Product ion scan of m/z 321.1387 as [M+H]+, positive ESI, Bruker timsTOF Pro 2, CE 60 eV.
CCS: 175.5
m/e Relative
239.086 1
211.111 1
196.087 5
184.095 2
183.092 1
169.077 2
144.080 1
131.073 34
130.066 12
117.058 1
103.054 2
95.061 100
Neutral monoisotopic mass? 320.1307
Formula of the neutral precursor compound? C15H20N4O2S
Structural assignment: CN(C)S(=O)(=O)c1ccc2c(c1)N(Cc1nccn1C)CC2
